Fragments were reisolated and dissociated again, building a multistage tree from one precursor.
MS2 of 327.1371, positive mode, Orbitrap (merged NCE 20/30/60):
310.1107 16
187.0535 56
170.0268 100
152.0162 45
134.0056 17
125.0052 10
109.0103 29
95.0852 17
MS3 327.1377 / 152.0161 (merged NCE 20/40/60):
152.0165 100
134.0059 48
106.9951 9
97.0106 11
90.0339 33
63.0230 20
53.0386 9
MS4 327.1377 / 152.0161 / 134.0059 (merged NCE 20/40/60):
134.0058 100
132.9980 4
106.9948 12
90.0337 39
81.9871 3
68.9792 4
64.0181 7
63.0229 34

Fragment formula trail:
C15H23N2O4S+, minus C8H17NO3 gives C7H6NOS+, minus H2O gives C7H4NS+
adduct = [M+H]+
formula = C15H22N2O4S
smiles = NS(=O)(=O)c1ccccc1CNC(=O)C(O)C1CCCCC1
